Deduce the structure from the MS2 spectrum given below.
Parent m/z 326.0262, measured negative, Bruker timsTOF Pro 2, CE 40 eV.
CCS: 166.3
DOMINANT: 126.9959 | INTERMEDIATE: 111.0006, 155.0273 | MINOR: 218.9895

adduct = [M-H]-
formula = C14H14ClNO4S
smiles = CCOc1ccc(Cl)cc1S(=O)(=O)Nc1ccccc1O
